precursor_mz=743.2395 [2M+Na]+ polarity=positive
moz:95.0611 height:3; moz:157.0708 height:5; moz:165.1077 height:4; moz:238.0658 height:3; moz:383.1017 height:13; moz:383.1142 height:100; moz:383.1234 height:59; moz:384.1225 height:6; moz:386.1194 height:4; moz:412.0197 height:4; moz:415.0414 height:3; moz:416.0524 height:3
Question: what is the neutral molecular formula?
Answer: C17H20N4O3S
Question: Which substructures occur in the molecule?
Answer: nitrile; sulfonamide; benzene ring; pyrazole
Question: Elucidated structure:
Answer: Cc1cccc(S(=O)(=O)NC2CCCOC2c2cnn(C)c2)c1C#N
Question: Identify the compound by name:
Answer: 2-cyano-3-methyl-N-[(2R,3S)-2-(1-methyl-1H-pyrazol-4-yl)oxan-3-yl]benzene-1-sulfonamide
Question: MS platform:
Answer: Bruker timsTOF Pro 2
Question: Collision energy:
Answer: stepped 20/40/60 eV
